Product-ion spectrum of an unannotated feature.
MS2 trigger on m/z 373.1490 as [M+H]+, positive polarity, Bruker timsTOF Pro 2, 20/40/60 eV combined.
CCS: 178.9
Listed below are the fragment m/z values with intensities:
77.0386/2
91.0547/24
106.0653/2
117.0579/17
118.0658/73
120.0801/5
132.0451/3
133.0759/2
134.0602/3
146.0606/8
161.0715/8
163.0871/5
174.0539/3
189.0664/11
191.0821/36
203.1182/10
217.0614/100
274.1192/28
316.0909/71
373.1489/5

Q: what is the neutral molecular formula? C16H19F3N4O3. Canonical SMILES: Cc1ccc(C(=O)NC2CC2)cc1NCC(=O)NC(=O)NCC(F)(F)F.
